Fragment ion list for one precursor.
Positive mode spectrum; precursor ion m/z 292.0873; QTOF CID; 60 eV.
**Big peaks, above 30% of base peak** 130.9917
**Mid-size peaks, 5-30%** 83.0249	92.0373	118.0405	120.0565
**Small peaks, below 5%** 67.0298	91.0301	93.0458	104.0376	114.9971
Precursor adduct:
[M+H]+
Neutral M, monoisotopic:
291.0790
The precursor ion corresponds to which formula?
C12H14N5O2S+
Determine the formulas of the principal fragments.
130.9917 C3H3N2O2S+; 120.0565 C6H6N3+; 118.0405 C6H4N3+; 93.0458 C5H5N2+; 92.0373 C5H4N2+; 91.0301 C5H3N2+
Note: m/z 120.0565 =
C6H6N3+
Determine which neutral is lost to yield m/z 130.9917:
C9H11N3
Elemental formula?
C12H13N5O2S
Number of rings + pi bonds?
9
Groups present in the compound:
aniline nitrogen, nitrile, sulfonamide, pyridine, pyrazole
SMILES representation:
c1(C#N)cc(NS(=O)(=O)c2cnn(C(C)C)c2)ccn1
